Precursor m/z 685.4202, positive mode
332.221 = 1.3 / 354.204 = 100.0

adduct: [2M+Na]+
formula: C20H29NO3
fragments: 354.204 C20H29NNaO3+
instrument: Bruker timsTOF Pro 2
collision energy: 20/40/60 eV combined
ccs: 265.3
